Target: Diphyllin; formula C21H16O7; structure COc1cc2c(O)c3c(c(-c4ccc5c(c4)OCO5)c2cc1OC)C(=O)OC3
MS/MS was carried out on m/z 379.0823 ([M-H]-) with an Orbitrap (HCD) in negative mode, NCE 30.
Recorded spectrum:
mass	Abund	annotation
273.0548	20.4	C18H9O3-
276.0781	18.0	C18H12O3-
277.0860	13.3	C18H13O3-
289.0498	24.4	C18H9O4-
290.0574	69.9	C18H10O4-
291.0654	11.5	C18H11O4-
304.0730	66.1	C19H12O4-
305.0442	19.2	C18H9O5-
305.0812	39.4	C19H13O4-
306.0889	11.7	C19H14O4-
319.0602	100.0	C19H11O5-
320.0679	32.3	C19H12O5-
334.0836	63.6	C20H14O5-
364.0578	42.1	C20H12O7-
366.0736	12.9	C20H14O7-
379.0814	68.1	C21H15O7-
